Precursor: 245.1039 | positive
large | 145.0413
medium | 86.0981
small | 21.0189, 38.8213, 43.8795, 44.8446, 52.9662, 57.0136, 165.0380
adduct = [M+H-H2O]+
neutral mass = 262.1066
candidate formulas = C7H17F3N4OS (-1.3 ppm), C12H14N4O3 (+2.3 ppm), C9H18ClF3N2O (+4.6 ppm); 16 CHNOPSFCl formulas within 10 ppm
formula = C12H14N4O3
smiles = O=C(CNC(=O)c1ccc2[nH]ncc2c1)NCCO
instrument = Bruker timsTOF Pro 2
collision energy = 20 eV
ccs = 162.0
